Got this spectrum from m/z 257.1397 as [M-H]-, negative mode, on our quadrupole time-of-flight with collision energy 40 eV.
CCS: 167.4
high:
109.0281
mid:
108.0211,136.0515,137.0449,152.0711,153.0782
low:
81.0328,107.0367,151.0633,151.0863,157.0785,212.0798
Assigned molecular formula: C14H18N4O. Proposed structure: Cc1ccccc1CNc1[nH]ncc1C(=O)N(C)C.
